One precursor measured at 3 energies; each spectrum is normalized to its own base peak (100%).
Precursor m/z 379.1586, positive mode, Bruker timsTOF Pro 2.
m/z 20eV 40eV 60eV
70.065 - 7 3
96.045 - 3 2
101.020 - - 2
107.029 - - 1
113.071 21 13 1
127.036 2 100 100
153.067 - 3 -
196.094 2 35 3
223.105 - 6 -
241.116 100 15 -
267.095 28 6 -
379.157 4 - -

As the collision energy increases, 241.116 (C12H15F2N2O+) gives way to 127.036 (C7H5F2+) as the dominant ion.
Question: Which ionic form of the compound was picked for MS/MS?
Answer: [M+H]+
Question: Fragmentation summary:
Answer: 267.095 C13H13F2N2O2+, 241.116 C12H15F2N2O+, 196.094 C11H12F2N+, 127.036 C7H5F2+, 113.071 C5H9N2O+
Question: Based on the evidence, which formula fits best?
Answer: C18H20F2N4O3
Question: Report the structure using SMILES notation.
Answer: Cc1cc(CNC(=O)NC2CCCN(Cc3ccc(F)cc3F)C2=O)no1
Question: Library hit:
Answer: 1-{1-[(2,4-difluorophenyl)methyl]-2-oxopiperidin-3-yl}-3-[(5-methyl-1,2-oxazol-3-yl)methyl]urea
